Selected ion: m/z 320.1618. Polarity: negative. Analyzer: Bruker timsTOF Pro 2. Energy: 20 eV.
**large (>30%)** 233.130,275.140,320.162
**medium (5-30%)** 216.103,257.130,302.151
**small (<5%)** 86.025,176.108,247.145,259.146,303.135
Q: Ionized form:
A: [M-H]-
Q: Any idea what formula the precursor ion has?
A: C16H22N3O4-
Q: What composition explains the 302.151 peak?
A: C16H20N3O3-
Q: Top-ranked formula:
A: C16H23N3O4
Q: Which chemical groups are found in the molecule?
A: amide; alcohol; benzene ring
Q: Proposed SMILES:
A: CC(C)(C)c1ccc(C(=O)NCC(=O)NCC(O)C(N)=O)cc1
